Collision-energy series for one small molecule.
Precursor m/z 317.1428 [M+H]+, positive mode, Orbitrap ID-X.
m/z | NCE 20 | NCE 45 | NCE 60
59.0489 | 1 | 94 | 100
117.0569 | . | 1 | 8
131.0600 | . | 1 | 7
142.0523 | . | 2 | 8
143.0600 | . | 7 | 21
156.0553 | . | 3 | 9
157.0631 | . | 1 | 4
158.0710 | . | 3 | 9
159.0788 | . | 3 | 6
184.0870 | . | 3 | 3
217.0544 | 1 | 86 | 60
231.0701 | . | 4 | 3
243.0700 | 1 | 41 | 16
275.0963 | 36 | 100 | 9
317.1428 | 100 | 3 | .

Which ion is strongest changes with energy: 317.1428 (C16H21N4OS+) at the low end, 59.0489 (C3H7O+) at the high end.
{"formula": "C16H20N4OS", "smiles": "COCCn1c(SC(C)C)nnc1-c1c[nH]c2ccccc12"}
